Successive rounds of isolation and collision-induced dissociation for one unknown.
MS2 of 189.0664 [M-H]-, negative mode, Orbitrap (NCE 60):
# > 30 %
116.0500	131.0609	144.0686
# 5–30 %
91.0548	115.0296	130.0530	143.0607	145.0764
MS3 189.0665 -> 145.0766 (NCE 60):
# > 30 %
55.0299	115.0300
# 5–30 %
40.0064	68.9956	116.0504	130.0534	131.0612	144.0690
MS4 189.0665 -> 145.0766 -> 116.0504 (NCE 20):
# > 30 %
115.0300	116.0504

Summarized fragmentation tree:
C10H9N2O2- -(CO2)-> C9H9N2- -(CH3N)-> C8H6N-
Question: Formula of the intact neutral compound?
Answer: C10H10N2O2
Question: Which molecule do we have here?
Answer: 2-(5-methyl-1H-1,3-benzodiazol-1-yl)acetic acid
Question: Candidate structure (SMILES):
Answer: Cc1ccc2c(c1)ncn2CC(=O)O
